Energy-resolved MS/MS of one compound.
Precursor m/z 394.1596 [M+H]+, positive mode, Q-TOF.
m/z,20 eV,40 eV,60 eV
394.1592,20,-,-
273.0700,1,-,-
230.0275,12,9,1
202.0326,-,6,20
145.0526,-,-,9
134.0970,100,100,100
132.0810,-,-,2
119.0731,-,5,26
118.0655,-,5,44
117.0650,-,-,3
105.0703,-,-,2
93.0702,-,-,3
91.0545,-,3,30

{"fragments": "230.0275 C12H8NO2S+, 202.0326 C11H8NOS+, 134.0970 C9H12N+, 119.0731 C8H9N+, 118.0655 C8H8N+, 91.0545 C7H7+", "formula": "C22H23N3O2S", "smiles": "CN(Cc1ccccc1N(C)C)C(=O)c1cnc(-c2ccc3c(c2)CCO3)s1"}
